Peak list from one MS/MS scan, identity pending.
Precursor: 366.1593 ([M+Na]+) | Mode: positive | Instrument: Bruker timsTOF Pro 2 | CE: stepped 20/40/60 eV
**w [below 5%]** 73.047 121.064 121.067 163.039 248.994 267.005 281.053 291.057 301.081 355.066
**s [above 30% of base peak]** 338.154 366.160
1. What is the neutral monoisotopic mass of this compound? 343.1696
2. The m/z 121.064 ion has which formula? C6H10NaO+
3. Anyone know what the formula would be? C19H22FN3O2
4. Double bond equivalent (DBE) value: 10
5. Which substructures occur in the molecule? amide; benzene ring; aryl fluoride; alkyne
6. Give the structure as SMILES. C#CCCC1(CCC(=O)NC2CC(C)(C)Oc3cc(F)ccc32)N=N1
